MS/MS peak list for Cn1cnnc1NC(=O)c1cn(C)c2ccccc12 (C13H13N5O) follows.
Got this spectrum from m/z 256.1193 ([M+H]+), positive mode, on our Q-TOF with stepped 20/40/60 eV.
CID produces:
mz,intensity,formula
77.0391,7,C6H5+
103.0547,10,
128.0500,2,C9H6N+
130.0657,17,C9H8N+
158.0608,100,C10H8NO+
